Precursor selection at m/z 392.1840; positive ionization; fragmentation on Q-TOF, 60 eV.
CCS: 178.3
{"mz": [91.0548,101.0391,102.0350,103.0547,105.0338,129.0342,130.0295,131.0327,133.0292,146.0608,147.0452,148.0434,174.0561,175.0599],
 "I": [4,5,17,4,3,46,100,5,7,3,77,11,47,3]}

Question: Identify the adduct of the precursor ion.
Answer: [M+H]+
Question: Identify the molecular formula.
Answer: C20H21N7O2
Question: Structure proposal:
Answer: Cc1cc(N2CCN(CCN3C(=O)c4ccccc4C3=O)CC2)n2ncnc2n1
